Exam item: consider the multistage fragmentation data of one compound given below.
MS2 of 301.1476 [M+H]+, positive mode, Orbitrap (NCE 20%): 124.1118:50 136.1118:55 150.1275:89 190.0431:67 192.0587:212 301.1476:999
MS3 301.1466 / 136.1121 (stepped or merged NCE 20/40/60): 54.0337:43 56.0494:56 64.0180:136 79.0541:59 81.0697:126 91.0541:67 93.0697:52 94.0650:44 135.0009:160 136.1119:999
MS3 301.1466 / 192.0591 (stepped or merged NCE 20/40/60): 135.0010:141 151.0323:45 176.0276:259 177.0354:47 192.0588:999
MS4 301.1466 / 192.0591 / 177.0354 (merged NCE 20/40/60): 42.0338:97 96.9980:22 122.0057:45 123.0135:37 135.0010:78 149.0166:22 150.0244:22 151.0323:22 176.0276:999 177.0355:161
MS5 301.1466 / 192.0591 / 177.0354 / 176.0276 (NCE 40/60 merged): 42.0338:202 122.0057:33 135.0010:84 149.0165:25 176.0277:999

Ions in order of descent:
C16H21N4S+, minus C7H7N3S gives C9H14N+
C16H21N4S+, minus C7H11N gives C9H10N3S+, minus CH3 gives C8H7N3S+, minus H gives C8H6N3S+
Anyone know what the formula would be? C16H20N4S
Structure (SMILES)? c1nc(N2CC(N3CC4CCCC4C3)C2)c2ccsc2n1
Can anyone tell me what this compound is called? 3-{octahydrocyclopenta[c]pyrrol-2-yl}-1-{thieno[2,3-d]pyrimidin-4-yl}azetidine
